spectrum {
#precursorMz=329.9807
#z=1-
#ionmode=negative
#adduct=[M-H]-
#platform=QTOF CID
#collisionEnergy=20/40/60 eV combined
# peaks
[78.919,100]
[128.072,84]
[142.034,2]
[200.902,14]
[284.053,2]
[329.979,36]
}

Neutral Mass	330.9878
Precursor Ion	C12H13BrNO3S-
Fragments	200.902 C6H2BrOS-, 128.072 C6H10NO2-, 78.919 Br-
Diagnostic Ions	78.919 = bromide
Formula	C12H14BrNO3S
Rdbe	6
Groups	carboxylic acid, amide, piperidine, thiophene, aryl bromide
Smiles	O=C(O)C1CCN(C(=O)Cc2ccc(Br)s2)CC1
